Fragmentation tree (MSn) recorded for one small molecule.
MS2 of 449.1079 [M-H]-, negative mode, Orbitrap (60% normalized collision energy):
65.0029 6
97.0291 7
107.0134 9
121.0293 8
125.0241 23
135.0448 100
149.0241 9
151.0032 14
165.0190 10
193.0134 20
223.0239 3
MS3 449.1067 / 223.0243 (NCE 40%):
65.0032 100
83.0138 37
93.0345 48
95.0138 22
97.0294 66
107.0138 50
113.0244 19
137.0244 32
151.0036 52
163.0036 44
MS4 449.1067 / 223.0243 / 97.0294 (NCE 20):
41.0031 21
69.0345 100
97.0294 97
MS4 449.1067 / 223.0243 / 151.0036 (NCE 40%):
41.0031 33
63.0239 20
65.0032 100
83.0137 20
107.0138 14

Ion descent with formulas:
C21H21O11-, minus C11H14O5 gives C10H7O6-, minus C5H2O4 gives C5H5O2-
C21H21O11-, minus C11H14O5 gives C10H7O6-, minus C3H4O2 gives C7H3O4-
Question: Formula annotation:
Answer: C21H22O11
Question: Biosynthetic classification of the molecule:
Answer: Shikimates and Phenylpropanoids / Flavonoids / Flavanones
Question: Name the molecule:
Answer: 2-(3,4-dihydroxyphenyl)-5,7-dihydroxy-6-[3,4,5-trihydroxy-6-(hydroxymethyl)oxan-2-yl]-2,3-dihydrochromen-4-one
Question: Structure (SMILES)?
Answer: O=C1CC(c2ccc(O)c(O)c2)Oc2cc(O)c(C3OC(CO)C(O)C(O)C3O)c(O)c21
Question: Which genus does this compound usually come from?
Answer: Aspalathus
